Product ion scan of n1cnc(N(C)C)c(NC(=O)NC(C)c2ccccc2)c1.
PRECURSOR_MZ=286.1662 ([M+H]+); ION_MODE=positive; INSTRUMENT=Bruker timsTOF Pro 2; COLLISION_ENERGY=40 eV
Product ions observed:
Major [over 30%]: 165.078. Moderate [5 to 30%]: 139.099. Minor [up to 5%]: 111.056 122.036 124.051 138.067.
